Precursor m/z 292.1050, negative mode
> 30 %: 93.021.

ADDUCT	[M+HCOO]-
CANDIDATE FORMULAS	C11H13N5O2 (-0.5 ppm), C11H21NOS2 (+1.4 ppm), C6H14ClN9 (+2.9 ppm), C6H13F4N5O (+4.8 ppm), C9H18N3O3P (-7.2 ppm); 11 CHNOPSFCl formulas within 10 ppm
FORMULA	C11H13N5O2
FRAGMENTS	93.021 C3HN4-
SMILES	N#Cc1ncn(CC(=O)N2CC(O)(C3CC3)C2)n1
INSTRUMENT	Bruker timsTOF Pro 2
COLLISION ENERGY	40 eV
CCS	162.9
